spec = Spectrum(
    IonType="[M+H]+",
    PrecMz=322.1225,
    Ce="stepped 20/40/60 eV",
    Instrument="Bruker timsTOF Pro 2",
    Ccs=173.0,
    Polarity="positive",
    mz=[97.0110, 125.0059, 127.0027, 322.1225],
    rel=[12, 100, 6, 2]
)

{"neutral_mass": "321.1147", "candidate_formulas": "C23H15NO (-0.4 ppm), C15H19N3O3S (+1.6 ppm), C7H18ClF2N7O3 (+7.6 ppm), C11H15N9OS (+10.0 ppm); 51 CHNOPSFCl formulas within 10 ppm", "formula": "C15H19N3O3S", "fragments": "125.0059 C6H5OS+; 97.0110 C5H5S+", "smiles": "Cc1noc(C(NC(=O)c2cscc2C)C2CCOCC2)n1", "name": "4-methyl-N-[(3-methyl-1,2,4-oxadiazol-5-yl)(oxan-4-yl)methyl]thiophene-3-carboxamide"}
